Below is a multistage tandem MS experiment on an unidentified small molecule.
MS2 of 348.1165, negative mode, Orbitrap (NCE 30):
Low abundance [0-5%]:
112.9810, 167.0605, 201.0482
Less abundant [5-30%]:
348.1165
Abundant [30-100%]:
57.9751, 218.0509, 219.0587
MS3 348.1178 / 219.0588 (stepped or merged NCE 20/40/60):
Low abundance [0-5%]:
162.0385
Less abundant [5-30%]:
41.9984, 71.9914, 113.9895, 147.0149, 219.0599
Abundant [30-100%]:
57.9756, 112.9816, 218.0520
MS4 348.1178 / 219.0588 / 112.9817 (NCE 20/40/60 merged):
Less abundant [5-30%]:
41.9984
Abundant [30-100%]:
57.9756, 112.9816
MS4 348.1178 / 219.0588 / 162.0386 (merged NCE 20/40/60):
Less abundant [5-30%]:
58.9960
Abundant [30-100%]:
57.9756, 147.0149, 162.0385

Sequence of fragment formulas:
C20H18N3OS-, minus C9H7N gives C11H11N2OS-, minus C8H10 gives C3HN2OS-
C20H18N3OS-, minus C9H7N gives C11H11N2OS-, minus C2H3NO gives C9H8NS-
Q: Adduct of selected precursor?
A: [M-H]-
Q: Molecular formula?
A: C20H19N3OS
Q: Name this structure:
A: 5-(1H-indol-3-ylmethyl)-3-(1-phenylethyl)-2-thioxo-4-imidazolidinone
Q: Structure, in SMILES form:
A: CC(c1ccccc1)N1C(=O)C(Cc2c[nH]c3ccccc23)NC1=S
